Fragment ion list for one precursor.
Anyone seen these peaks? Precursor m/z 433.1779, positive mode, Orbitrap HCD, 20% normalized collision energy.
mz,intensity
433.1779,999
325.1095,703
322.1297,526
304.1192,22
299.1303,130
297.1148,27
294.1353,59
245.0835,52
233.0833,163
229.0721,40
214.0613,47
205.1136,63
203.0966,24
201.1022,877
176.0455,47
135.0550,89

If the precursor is [M+H]+, then M = 433.1779 - 1.0073 = 432.1706 Da.
Candidate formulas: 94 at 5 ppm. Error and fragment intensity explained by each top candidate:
C19H26F2N2O7 -0.4 ppm, 96%
C16H29N6O4PS -0.5 ppm, 95%
C23H21FN6O2 -0.9 ppm, 99%
C14H23F2N10O2P -1.1 ppm, 99%
C15H23ClF2N10O -1.5 ppm, 99%
Parsimony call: C23H21FN6O2 (-0.9 ppm, RDBE 16) beats C14H23F2N10O2P, which covers the fragments equally but needs more heteroatom kinds.
Candidate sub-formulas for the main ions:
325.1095 C17H14FN4O2+, loss of C6H8N2
322.1297 C17H16N5O2+, loss of C6H6FN
299.1303 C16H16FN4O+, loss of C7H6N2O
201.1022 C12H13N2O+, loss of C11H9FN4O
135.0550 C7H7N2O+, loss of C16H15FN4O
Fragment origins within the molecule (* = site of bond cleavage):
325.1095 *C(=O)C1CCCN(c2ncnc3onc(-c4ccc(F)cc4)c23)C1
322.1297 *NC(=O)C1CCCN(c2ncnc3onc(-c4ccc(*)cc4)c23)C1
299.1303 *C1CCCN(c2ncnc3onc(-c4ccc(F)cc4)c23)C1
201.1022 *CCCC(C*)C(=O)Nc1cccc(C)n1
Identified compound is 1-[3-(4-fluorophenyl)-[1,2]oxazolo[5,4-d]pyrimidin-4-yl]-N-(6-methylpyridin-2-yl)piperidine-3-carboxamide; C23H21FN6O2; Cc1cccc(NC(=O)C2CCCN(c3ncnc4onc(-c5ccc(F)cc5)c34)C2)n1
Chiral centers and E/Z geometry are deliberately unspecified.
